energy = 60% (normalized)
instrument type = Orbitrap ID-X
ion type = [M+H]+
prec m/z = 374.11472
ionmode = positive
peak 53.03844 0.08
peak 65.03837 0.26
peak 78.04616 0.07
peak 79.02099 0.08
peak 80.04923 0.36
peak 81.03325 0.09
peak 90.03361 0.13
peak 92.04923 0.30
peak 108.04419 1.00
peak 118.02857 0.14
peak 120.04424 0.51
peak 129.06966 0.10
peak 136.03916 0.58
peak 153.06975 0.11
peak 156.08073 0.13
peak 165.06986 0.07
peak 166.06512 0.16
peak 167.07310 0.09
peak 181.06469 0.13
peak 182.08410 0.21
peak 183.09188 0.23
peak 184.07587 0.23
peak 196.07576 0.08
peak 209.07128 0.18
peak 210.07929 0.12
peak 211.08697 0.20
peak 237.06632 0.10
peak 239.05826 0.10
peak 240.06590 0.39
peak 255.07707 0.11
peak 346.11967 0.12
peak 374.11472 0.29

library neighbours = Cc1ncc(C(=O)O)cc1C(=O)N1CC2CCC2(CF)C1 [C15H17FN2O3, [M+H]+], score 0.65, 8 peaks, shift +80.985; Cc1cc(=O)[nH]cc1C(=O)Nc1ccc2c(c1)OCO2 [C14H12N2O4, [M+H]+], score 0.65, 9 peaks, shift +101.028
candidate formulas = C14H21ClN5O3P (+1.0 ppm), C21H15N3O4 (+3.2 ppm), C13H25ClNO7P (+4.6 ppm), C17H21ClFNO5 (-4.8 ppm); 62 CHNOPSFCl formulas within 5 ppm
formula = C21H15N3O4
fragments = 346.11967 C20H16N3O3+, 237.06632 C14H9N2O2+, 78.04616 C6H6+, 65.03837 C5H5+
smiles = c1ccc(-c2nc(-c3ccccc3O)nn2-c2ccc(C(=O)O)cc2)c(O)c1
name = Deferasirox
